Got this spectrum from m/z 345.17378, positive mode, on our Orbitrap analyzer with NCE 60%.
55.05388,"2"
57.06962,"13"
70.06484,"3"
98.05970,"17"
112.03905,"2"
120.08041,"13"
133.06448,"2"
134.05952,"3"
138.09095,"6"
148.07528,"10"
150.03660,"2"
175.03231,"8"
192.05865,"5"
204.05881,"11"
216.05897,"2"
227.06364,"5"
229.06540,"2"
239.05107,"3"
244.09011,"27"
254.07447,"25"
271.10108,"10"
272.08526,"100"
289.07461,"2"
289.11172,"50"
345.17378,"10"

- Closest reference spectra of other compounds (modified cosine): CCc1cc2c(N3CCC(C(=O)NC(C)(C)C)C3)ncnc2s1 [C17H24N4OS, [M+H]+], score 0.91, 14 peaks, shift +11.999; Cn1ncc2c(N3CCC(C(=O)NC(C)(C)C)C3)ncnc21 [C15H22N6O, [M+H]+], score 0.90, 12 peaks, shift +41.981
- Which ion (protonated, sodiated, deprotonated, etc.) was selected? [M+H]+
- What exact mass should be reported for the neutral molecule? 344.1671
- Formulas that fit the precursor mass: C17H26ClFN2O2 (-0.5 ppm), C18H24N4OS (-1.7 ppm), C12H23F3N4O4 (-1.8 ppm), C17H28O5S (+2.2 ppm), C20H25ClN2O (+2.8 ppm); 24 CHNOPSFCl formulas within 5 ppm
- What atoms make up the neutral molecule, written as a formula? C18H24N4OS
- Assign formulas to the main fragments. 289.11172 C14H17N4OS+, 272.08526 C14H14N3OS+, 254.07447 C14H12N3S+, 244.09011 C13H14N3S+, 204.05881 C10H10N3S+, 120.08041 C8H10N+, 98.05970 C5H8NO+, 57.06962 C4H9+
- RDBE: 9
- Structure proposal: CC(C)(C)NC(=O)C1CCN(c2ncnc3sc4c(c23)CCC4)C1
